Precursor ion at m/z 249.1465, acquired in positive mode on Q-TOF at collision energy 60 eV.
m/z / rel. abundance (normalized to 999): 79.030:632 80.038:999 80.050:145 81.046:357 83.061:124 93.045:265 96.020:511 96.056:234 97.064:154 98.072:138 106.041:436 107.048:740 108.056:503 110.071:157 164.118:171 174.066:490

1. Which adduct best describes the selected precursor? [M+H]+
2. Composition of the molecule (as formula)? C11H16N6O
3. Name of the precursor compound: N-[3-(2,2-dimethylpropyl)-1H-pyrazol-5-yl]-1H-1,2,3-triazole-4-carboxamide
4. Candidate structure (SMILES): CC(C)(C)Cc1cc(NC(=O)c2c[nH]nn2)[nH]n1
